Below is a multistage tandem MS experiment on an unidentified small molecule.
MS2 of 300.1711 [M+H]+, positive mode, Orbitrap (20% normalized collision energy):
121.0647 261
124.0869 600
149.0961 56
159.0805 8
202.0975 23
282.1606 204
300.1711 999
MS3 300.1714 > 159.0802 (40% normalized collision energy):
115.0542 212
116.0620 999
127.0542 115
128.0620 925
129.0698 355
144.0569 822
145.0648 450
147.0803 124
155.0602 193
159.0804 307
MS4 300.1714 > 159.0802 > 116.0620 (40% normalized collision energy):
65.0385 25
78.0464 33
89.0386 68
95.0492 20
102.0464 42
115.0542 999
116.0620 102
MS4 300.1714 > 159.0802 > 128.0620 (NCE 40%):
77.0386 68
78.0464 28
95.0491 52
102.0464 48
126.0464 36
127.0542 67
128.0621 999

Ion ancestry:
C17H22N3O2+ -(C6H11N3O)-> C11H11O+ -(C2H3O)-> C9H8+
C17H22N3O2+ -(C6H11N3O)-> C11H11O+ -(CH3O)-> C10H8+
1. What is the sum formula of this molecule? C17H21N3O2
2. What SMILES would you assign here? C(C)(Cc1ccc(OC)cc1)C(=O)Nc1cc(C2CC2)[nH]n1
